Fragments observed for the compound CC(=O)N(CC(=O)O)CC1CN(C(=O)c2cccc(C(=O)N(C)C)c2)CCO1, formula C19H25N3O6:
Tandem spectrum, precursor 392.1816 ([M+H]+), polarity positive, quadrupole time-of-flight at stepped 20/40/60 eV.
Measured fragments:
148.0770:18[C9H10NO+] 149.0248:12 176.0716:100[C10H10NO2+] 261.1243:29[C14H17N2O3+] 304.1663:68[C16H22N3O3+] 350.1716:50[C17H24N3O5+] 374.1717:28[C19H24N3O5+] 392.1826:55[C19H26N3O6+]
